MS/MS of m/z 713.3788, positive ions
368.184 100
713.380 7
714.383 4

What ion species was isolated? [2M+Na]+. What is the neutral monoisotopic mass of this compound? 345.1940. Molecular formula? C20H27NO4. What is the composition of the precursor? C40H54N2NaO8+. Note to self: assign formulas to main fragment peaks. 368.184 C20H27NNaO4+. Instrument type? Bruker timsTOF Pro 2. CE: stepped 20/40/60 eV. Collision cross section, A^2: 284.6.
